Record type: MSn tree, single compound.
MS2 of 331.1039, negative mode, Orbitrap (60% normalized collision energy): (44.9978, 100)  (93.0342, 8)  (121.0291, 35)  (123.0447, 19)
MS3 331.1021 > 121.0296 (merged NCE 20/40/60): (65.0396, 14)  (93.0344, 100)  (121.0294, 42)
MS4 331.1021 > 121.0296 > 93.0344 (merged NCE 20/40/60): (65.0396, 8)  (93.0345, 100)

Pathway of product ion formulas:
C14H19O9- -(C7H14O7)-> C7H5O2- -(CO)-> C6H5O-
{"adduct": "[M+HCOO]-", "formula": "C13H18O7", "class": "Organooxygen compounds / Carbohydrates and carbohydrate conjugates", "name": "salicin", "smiles": "OCc1ccccc1OC1OC(CO)C(O)C(O)C1O", "reported_from": "Salix alba, Salix myrsinifolia, Salix caprea, Salix viminalis and others"}
